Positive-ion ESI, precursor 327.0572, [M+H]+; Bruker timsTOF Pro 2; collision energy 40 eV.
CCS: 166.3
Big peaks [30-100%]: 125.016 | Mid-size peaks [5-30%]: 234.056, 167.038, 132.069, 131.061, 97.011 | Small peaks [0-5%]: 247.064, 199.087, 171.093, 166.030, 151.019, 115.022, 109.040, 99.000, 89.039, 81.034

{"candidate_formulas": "C8H18F3N2O2PS2 (-0.1 ppm), C14H15ClN2O3S (+2.2 ppm), C12H14ClF3N2OS (+9.7 ppm); 106 CHNOPSFCl formulas within 10 ppm", "formula": "C14H15ClN2O3S", "fragments": "167.038 C8H8ClN2+, 166.030 C11H4NO+, 132.069 C8H8N2+, 131.061 C8H7N2+, 125.016 C7H6Cl+", "smiles": "O=S1(=O)CCCC1Cc1nc(Cc2ccccc2Cl)no1"}
